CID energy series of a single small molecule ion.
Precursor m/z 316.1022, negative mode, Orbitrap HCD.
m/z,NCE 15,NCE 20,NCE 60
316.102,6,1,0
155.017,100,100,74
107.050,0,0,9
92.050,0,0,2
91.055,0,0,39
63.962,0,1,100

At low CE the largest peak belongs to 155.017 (C7H7O2S-); by high CE, 63.962 (O2S-) is largest.
How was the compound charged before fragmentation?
[M-H]-
What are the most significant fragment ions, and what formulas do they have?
155.017 C7H7O2S-; 91.055 C7H7-; 63.962 O2S-
Which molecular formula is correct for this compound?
C17H19NO3S
What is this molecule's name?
N-phenyl-4-tosylbutanamide
Structure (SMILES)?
Cc1ccc(S(=O)(=O)CCCC(=O)Nc2ccccc2)cc1
